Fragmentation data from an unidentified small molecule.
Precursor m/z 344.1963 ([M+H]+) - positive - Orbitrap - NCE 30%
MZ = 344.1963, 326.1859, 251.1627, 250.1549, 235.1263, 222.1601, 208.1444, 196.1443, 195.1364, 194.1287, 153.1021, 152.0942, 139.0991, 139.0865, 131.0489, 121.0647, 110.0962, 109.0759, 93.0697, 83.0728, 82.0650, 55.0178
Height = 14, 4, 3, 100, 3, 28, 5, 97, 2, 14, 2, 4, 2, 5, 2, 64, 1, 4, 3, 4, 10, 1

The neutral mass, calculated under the [M+H]+ assumption, is 344.1963 - 1.0073 = 343.1890 Da.
My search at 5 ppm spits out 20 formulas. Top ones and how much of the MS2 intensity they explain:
C14H26ClN7O +0.8 ppm, 97%
C13H26N7O2P +1.4 ppm, 98%
C19H25N3O3 -1.7 ppm, 99%
C12H22FN9O2 +2.8 ppm, 98%
C12H25N9OS -3.7 ppm, 99%
Tied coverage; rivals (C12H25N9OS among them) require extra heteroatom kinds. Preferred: C19H25N3O3, -1.7 ppm, RDBE 9.
Fragment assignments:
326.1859 C19H24N3O2+, loss of water (H2O)
250.1549 C13H20N3O2+, loss of C6H6O
222.1601 C12H20N3O+, loss of C7H6O2
208.1444 C11H18N3O+, loss of C8H8O2
196.1443 C10H18N3O+, loss of C9H8O2
194.1287 C10H16N3O+, loss of C9H10O2
139.0865 C7H11N2O+, loss of C12H15NO2
121.0647 C8H9O+, loss of C11H17N3O2
82.0650 C5H8N+, loss of C14H18N2O3
Substructures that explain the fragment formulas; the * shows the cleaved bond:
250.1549 *C(C)C(=O)N1CCC(c2nnc(C(C)C)o2)CC1
196.1443 *N1CCC(c2nnc(C(C)C)o2)CC1
194.1287 *N1CCC(c2nnc(C(C)C)o2)CC1
121.0647 *C(C)Oc1ccccc1
Record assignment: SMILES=o1c(C(C)C)nnc1C1CCN(C(=O)C(C)Oc2ccccc2)CC1; formula=C19H25N3O3
